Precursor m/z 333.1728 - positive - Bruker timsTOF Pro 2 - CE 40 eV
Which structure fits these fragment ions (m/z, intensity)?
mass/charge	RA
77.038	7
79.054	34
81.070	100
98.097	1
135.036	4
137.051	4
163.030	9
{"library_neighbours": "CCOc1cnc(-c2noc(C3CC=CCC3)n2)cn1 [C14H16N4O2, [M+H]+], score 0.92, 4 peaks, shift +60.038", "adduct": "[M+H]+", "neutral_mass": "332.1649", "formula": "C17H21FN4O2", "fragments": "163.030 C8H4FN2O+, 135.036 C7H4FN2+, 81.070 C6H9+, 79.054 C6H7+, 77.038 C6H5+", "diagnostic_ions": "77.038 = phenyl", "groups": "amide; tertiary amine; nitrile; benzene ring; aryl fluoride", "smiles": "CN(C)C1(CNC(=O)C(=O)Nc2ccc(F)c(C#N)c2)CCCC1"}
